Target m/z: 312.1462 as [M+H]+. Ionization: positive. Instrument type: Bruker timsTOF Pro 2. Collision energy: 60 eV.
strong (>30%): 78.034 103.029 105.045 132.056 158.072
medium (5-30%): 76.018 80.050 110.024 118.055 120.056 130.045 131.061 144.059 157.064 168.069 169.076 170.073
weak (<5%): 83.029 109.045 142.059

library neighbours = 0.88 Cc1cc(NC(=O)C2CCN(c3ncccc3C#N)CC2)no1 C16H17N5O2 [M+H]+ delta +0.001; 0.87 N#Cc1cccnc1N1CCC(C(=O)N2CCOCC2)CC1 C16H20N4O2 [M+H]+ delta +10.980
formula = C16H17N5O2
fragments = 170.073 C10H8N3+; 158.072 C9H8N3+; 132.056 C7H6N3+; 110.024 C5H4NO2+; 105.045 C6H5N2+; 103.029 C6H3N2+; 78.034 C5H4N+; 76.018 C5H2N+
rdbe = 11
smiles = c1(C#N)cccnc1N1CCC(NC(=O)c2cc(C)on2)CC1
